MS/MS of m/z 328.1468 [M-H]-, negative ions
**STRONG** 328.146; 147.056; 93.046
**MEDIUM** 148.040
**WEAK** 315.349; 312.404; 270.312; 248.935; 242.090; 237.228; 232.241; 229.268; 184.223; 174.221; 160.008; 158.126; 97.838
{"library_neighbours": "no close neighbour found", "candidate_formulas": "C18H20FN3O2 (+0.4 ppm), C19H24NO2P (-1.2 ppm), C12H26Cl2FN5 (-2.6 ppm), C13H26F2NO4P (-8.1 ppm); 40 CHNOPSFCl formulas within 10 ppm", "formula": "C18H20FN3O2", "fragments": "147.056 C8H7N2O-, 93.046 C5H5N2-", "smiles": "CC(C)(C(=O)NCCC(=O)Nc1ccncc1)c1ccc(F)cc1", "name": "2-(4-fluorophenyl)-2-methyl-N-{2-[(pyridin-4-yl)carbamoyl]ethyl}propanamide", "instrument": "Bruker timsTOF Pro 2", "collision_energy": "20/40/60 eV combined", "ccs": "185.1"}
